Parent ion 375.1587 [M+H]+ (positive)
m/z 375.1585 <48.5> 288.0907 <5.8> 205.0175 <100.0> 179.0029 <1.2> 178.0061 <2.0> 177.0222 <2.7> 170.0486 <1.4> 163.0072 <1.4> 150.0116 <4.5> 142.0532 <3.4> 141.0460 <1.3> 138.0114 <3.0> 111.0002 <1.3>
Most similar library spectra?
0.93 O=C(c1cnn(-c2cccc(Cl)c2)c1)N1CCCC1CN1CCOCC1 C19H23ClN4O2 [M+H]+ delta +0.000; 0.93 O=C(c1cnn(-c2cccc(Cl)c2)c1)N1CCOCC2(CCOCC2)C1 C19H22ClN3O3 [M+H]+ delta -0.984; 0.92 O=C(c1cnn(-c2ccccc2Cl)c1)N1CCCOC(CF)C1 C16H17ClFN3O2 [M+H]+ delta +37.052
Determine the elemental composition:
C19H23ClN4O2
State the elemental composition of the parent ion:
C19H24ClN4O2+
Determine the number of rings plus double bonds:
10
Deduced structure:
O=C(c1cnn(-c2ccccc2Cl)c1)N1CCC(N2CCOCC2)CC1
Which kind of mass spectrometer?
Bruker timsTOF Pro 2
Energy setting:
20/40/60 eV combined
CCS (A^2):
186.4
